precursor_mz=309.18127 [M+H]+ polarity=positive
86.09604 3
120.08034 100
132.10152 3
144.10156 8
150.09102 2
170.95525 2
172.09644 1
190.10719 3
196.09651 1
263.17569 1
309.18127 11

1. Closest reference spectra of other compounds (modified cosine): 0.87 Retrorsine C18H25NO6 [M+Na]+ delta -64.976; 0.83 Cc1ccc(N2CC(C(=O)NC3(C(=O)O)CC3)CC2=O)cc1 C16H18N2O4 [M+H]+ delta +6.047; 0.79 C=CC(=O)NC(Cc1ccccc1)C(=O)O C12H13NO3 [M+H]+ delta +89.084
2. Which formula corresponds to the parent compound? C16H24N2O4
3. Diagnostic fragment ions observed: 86.09604 = leucine/isoleucine immonium
4. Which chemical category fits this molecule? Organic acids and derivatives > Peptidomimetics > Hybrid peptides
5. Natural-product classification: Amino acids and Peptides > Small peptides > Dipeptides
6. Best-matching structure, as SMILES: CC(C)CC(NC(=O)C(O)C(N)Cc1ccccc1)C(=O)O
7. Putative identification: Bestatin
8. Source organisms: Streptomyces olivoreticuli, Streptomyces abikoensis
9. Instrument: Orbitrap ID-X
10. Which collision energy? 20% (normalized)
